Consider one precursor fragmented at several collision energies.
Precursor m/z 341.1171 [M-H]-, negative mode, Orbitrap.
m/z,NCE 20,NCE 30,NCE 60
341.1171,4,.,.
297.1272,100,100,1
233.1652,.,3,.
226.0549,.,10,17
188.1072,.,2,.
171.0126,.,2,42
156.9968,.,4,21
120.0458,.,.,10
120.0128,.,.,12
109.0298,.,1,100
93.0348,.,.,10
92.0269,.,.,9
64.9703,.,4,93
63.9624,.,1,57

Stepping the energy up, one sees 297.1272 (C14H21N2O3S-) lose its lead to 109.0298 (C6H5O2-).
1. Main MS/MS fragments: 297.1272 C14H21N2O3S-; 226.0549 C10H12NO3S-; 171.0126 C7H7O3S-; 156.9968 C6H5O3S-; 120.0128 C3H6NO2S-; 109.0298 C6H5O2-; 64.9703 HO2S-; 63.9624 O2S-
2. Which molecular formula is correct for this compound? C15H22N2O5S
3. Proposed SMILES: C1(CNS(=O)(=O)c2cc(OC)ccc2C(=O)O)CC(N(C)C)C1
